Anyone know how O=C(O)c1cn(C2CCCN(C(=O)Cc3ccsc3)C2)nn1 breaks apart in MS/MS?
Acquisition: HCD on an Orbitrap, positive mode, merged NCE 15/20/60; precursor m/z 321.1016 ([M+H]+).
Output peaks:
55.0540:6 = C4H7+, 56.0493:23 = C3H6N+, 67.0540:5 = C5H7+, 70.0649:2 = C4H8N+, 82.0649:3 = C5H8N+, 84.0806:100 = C5H10N+, 94.0648:6 = C6H8N+, 97.0104:25 = C5H5S+, 123.0916:14, 125.1073:2, 151.0867:22, 169.0973:7, 208.0792:87 = C11H14NOS+, 231.0954:3, 249.1057:12, 277.1119:3 = C13H17N4OS+, 321.1014:3 = C14H17N4O3S+
